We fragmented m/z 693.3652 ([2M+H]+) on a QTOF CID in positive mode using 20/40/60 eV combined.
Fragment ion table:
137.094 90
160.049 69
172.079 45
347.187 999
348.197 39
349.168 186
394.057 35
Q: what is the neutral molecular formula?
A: C21H22N4O
Q: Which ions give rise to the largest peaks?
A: 347.187 C21H23N4O+
Q: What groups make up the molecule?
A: amide, benzene ring, pyridine, imidazole
Q: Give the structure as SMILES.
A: Cn1cnc2c(C(=O)N3c4ccccc4C4(C)CCCCC34)ccnc21
